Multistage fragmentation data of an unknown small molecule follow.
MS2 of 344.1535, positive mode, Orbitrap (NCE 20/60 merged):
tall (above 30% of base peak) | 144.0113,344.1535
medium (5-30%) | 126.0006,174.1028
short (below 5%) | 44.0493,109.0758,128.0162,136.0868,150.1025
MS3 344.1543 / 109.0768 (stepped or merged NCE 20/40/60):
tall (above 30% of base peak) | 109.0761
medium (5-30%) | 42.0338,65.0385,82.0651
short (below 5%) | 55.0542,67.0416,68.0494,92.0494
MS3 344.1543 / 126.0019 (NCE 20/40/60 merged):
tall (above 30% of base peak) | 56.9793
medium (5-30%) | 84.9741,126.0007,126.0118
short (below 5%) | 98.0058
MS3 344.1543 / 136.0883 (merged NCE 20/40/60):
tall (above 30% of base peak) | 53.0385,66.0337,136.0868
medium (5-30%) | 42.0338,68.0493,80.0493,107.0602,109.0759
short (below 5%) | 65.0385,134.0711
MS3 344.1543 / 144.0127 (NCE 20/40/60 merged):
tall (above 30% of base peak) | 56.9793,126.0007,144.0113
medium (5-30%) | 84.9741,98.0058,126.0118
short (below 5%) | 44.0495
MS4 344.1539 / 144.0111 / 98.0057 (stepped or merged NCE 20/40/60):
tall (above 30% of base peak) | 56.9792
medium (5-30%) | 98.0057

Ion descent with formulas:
C17H22N5OS+, minus C11H13N3OS gives C6H9N2+
Question: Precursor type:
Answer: [M+H]+
Question: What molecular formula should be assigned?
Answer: C17H21N5OS
Question: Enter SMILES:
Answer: Cc1nc(C(=O)N2CC3CN(c4ncnc(C)c4C)CC3C2)cs1
